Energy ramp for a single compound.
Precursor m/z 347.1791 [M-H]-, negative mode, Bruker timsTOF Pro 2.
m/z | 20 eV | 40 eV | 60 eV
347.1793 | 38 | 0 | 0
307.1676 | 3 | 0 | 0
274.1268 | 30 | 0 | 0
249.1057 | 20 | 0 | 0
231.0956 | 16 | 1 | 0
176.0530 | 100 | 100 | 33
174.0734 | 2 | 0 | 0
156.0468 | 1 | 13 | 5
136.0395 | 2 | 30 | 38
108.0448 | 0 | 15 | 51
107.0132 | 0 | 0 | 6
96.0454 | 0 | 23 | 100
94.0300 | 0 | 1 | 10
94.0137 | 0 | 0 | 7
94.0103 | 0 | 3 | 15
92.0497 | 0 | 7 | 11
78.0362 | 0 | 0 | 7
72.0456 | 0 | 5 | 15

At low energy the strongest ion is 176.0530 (C7H8F2NO2-), but at high energy 96.0454 (C5H6NO-) outgrows it.
{"formula": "C16H26F2N2O4", "smiles": "CNC(=O)CC1(O)CCCN(C(=O)C(F)(F)C2(O)CCCCC2)C1"}
